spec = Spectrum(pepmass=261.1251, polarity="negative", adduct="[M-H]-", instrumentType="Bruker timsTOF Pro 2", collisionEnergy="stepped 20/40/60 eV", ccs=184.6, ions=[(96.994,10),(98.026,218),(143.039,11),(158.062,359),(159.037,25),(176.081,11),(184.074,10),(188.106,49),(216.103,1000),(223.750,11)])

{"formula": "C14H18N2O3", "groups": "amide, alcohol, benzene ring, pyrrolidine", "smiles": "Cc1cccc(C)c1C(=O)N1CCC(O)(C(N)=O)C1"}
